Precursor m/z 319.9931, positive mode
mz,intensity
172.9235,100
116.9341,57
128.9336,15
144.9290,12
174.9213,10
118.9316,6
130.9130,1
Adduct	[M+H]+
Formula	C11H11BrFNO4
Rdbe	6
Smiles	O=C(c1occc1Br)N1CCC(CF)(C(=O)O)C1
Instrument	Bruker timsTOF Pro 2
Collision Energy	60 eV
Ccs	155.9
